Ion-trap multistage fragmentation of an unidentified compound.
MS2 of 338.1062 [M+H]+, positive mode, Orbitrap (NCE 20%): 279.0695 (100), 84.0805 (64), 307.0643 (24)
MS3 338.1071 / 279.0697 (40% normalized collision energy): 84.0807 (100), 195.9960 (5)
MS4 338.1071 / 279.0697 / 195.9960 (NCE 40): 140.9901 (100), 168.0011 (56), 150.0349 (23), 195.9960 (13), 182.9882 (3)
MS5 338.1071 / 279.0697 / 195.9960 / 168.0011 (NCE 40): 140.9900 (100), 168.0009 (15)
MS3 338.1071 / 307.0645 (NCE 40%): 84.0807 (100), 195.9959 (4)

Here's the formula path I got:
C16H18ClFN3O2+, minus C2H5NO gives C14H13ClFN2O+, minus C5H9N gives C9H4ClFNO+, minus CO gives C8H4ClFN+
C16H18ClFN3O2+, minus CH5N gives C15H13ClFN2O2+
formula	C16H17ClFN3O2
smiles	C1CCCC(C(=O)NC)N1C(=O)c1[nH]c2ccc(F)cc2c1Cl
name	1-(3-chloro-5-fluoro-1H-indole-2-carbonyl)-N-methylpiperidine-2-carboxamide
